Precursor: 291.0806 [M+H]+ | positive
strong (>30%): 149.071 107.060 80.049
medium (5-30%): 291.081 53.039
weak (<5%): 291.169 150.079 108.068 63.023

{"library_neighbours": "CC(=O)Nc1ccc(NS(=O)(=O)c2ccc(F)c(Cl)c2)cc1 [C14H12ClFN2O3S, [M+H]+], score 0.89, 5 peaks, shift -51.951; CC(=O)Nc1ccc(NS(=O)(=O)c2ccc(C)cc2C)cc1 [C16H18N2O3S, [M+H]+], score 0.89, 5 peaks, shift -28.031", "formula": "C14H14N2O3S", "precursor_ion": "C14H15N2O3S+", "smiles": "CC(=O)Nc1ccc(NS(=O)(=O)c2ccccc2)cc1", "name": "N-{4-[(phenylsulfonyl)amino]phenyl}acetamide", "instrument": "Orbitrap ID-X, MSn scans merged into one pseudo-MS2", "collision_energy": "stepped or merged NCE 20/30/40/60"}
